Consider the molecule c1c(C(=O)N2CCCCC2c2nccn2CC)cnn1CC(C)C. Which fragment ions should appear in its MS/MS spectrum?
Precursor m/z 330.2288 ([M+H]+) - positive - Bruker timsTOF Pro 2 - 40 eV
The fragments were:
151.0874 100
95.0250 66
163.1238 14
97.0771 5
206.1297 4
135.0928 3
330.2298 3
Ion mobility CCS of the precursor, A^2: 185.3
